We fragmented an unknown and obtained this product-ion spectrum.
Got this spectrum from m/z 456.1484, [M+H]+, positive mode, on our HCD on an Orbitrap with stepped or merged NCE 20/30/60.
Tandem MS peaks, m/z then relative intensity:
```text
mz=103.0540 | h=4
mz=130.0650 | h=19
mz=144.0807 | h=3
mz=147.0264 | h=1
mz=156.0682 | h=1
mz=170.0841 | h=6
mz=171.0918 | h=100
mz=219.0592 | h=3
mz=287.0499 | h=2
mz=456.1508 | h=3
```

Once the [M+H]+ adduct is accounted for, M = 456.1484 - 1.0073 = 455.1411 Da.
Mass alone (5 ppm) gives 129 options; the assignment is C25H21N5O2S, error -1.0 ppm, RDBE 18.
Identify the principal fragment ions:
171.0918 C11H11N2+, loss of C14H11N3O2S
170.0841 C11H10N2+, loss of C14H12N3O2S
Our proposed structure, Cn1ccnc1C(NC(=O)c1cnc2sc(Cc3ccccc3)cn2c1=O)c1ccccc1, matches the formula C25H21N5O2S.
